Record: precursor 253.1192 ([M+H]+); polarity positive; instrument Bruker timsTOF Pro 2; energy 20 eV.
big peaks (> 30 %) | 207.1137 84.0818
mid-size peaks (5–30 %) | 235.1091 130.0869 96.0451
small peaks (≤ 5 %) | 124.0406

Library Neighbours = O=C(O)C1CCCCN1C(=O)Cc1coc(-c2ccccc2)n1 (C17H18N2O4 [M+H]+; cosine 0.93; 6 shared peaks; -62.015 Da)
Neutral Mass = 252.1110
Formula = C12H16N2O4
Fragments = 235.1091 C12H15N2O3+, 207.1137 C11H15N2O2+, 130.0869 C6H12NO2+, 96.0451 C5H6NO+, 84.0818 C5H10N+
Smiles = Cc1cc(CC(=O)N2CCCCC2C(=O)O)no1
